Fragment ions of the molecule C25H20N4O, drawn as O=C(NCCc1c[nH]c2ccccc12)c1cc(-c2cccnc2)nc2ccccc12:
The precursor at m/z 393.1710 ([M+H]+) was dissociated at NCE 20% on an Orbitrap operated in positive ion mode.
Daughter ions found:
m/z (Th)	abundance	Ion
393.1707	999	C25H21N4O+
144.0802	95	C10H10N+
250.0971	26	C15H12N3O+
233.0703	24	C15H9N2O+
